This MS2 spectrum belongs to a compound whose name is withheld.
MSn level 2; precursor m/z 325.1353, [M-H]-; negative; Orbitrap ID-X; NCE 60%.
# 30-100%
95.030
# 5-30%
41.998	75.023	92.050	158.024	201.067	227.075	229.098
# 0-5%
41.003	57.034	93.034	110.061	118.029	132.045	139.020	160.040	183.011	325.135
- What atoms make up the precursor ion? C19H18FN2O2-
- Can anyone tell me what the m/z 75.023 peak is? C6H3-
- Hallmark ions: 41.998 = cyanate
- Determine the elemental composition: C19H19FN2O2
- Give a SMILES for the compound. O=C(Nc1ccc(CC(=O)N2CCCC2)cc1)c1cccc(F)c1
